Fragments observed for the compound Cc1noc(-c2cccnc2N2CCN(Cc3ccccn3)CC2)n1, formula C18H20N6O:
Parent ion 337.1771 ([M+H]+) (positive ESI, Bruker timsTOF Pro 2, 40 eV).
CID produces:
small peaks (below 5%): 177.078 [C8H9N4O+]	201.077 [C10H9N4O+]	160.088 [C9H10N3+]	172.087 [C10H10N3+]	93.057 [C6H7N+]	118.066 [C8H8N+]	188.082 [C10H10N3O+] | mid-size peaks (5-30%): 229.109 [C12H13N4O+]	146.072 [C8H8N3+]	146.085 [C9H10N2+]	135.092 [C8H11N2+]	162.067 [C8H8N3O+]	92.050 [C6H6N+]	119.061 [C7H7N2+] | big peaks (above 30% of base peak): 203.094 [C10H11N4O+]	120.069 [C7H8N2+]
CCS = 188.4
